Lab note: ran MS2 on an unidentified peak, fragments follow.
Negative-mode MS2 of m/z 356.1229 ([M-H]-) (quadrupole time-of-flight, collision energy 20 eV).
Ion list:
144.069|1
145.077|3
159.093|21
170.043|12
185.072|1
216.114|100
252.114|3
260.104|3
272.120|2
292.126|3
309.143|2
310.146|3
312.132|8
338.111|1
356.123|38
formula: C16H18F3N3O3
smiles: c1cccc2c1nc(CC)n2CC(=O)N(CCC(F)(F)F)CC(=O)O
